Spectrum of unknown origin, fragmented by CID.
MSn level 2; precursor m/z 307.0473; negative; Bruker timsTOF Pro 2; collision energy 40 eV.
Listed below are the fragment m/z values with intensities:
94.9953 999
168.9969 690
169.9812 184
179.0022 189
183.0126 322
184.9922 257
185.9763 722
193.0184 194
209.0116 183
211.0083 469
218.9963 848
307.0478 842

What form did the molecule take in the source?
[M-H]-
State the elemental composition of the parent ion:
C12H11ClF3N2O2-
Determine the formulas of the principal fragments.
211.0083 C9H5ClFN2O-; 184.9922 C7H3ClFN2O-; 183.0126 C8H5ClFN2-; 179.0022 C8H4ClN2O-; 168.9969 C7H3ClFN2-
Which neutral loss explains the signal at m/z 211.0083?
C3H6F2O
What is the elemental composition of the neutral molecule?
C12H12ClF3N2O2
Canonical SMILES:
O=C(Nc1ccc(Cl)c(F)c1N1CCOCC1)C(F)F
